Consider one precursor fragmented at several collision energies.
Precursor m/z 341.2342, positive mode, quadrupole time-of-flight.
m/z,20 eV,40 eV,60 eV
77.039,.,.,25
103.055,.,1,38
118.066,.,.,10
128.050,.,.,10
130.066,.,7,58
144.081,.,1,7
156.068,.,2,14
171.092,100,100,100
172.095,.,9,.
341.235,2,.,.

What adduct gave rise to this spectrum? [M+H]+
Composition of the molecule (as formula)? C20H28N4O
Q: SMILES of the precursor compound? Cc1nn(-c2ccccc2)cc1CNC1CCN(C2CCOC2)CC1
Q: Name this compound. N-[(3-methyl-1-phenyl-1H-pyrazol-4-yl)methyl]-1-(oxolan-3-yl)piperidin-4-amine
